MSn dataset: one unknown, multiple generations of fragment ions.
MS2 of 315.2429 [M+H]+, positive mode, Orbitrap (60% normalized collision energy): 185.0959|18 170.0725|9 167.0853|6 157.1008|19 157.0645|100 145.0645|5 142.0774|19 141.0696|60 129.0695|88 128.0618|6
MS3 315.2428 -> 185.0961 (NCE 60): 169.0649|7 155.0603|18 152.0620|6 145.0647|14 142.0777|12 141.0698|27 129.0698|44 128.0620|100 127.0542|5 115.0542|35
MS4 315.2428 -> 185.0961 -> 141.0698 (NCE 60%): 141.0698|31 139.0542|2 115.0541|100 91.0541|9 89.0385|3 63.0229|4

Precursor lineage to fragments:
C20H31N2O+ -(C7H18N2)-> C13H13O+ -(C2H4O)-> C11H9+
Proposed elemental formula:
C20H30N2O
SMILES:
CCOc1ccc2ccccc2c1CNCCCN(CC)CC
